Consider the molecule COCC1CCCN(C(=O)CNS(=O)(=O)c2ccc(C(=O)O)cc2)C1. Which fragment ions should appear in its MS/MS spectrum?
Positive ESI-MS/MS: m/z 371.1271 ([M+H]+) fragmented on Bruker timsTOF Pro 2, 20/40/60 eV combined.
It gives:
ions = [(98.0968, 156, "C6H12N+"), (121.0293, 229, "C7H5O2+"), (130.1232, 126, "C7H16NO+"), (149.0355, 72), (184.9907, 158, "C7H5O4S+"), (214.0180, 57, "C8H8NO4S+"), (339.1010, 222, "C15H19N2O5S+"), (371.1272, 999, "C16H23N2O6S+")]
Ion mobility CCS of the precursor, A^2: 184.7
